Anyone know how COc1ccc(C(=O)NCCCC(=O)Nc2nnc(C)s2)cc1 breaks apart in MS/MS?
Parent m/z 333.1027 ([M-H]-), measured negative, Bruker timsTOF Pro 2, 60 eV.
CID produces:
HIGH (>30%)	92.0269	120.0217	114.0129 [C3H4N3S-]	160.0404 [C9H6NO2-]	72.9869
MID (5-30%)	158.0595	162.0557 [C9H8NO2-]	107.0502 [C7H7O-]
CCS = 178.0
